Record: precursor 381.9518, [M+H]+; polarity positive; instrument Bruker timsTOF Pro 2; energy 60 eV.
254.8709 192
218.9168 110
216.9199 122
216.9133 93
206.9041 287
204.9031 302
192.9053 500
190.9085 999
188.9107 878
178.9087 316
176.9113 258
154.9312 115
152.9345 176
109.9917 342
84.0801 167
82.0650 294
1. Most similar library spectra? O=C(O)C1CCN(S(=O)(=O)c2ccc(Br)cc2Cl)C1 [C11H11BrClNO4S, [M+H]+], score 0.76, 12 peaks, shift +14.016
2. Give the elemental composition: C12H13BrClNO4S
3. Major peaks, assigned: 216.9199 C6H4BrNOS+; 188.9107 C6H3BrCl+; 152.9345 C6H2Br+; 84.0801 C5H10N+; 82.0650 C5H8N+
4. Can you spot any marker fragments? 84.0801 = tetrahydropyridinium (piperidine type)
5. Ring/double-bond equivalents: 6
6. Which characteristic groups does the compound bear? carboxylic acid, sulfonamide, benzene ring, piperidine, aryl chloride, aryl bromide
7. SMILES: O=C(O)C1CCN(S(=O)(=O)c2ccc(Br)cc2Cl)CC1
